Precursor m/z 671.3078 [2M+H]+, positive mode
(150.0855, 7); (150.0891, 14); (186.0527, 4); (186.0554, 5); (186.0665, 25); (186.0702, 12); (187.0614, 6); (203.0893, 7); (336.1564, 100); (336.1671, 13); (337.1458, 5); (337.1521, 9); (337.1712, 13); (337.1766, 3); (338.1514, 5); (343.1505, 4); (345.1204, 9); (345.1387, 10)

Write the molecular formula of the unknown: C17H17N7O
List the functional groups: amide, benzene ring
Molecular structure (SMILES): Cc1nn(-c2ccccc2)nc1C(=O)N1CCc2nnc(N)cc2C1
MS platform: Bruker timsTOF Pro 2
Collision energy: 60 eV
CCS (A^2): 275.1
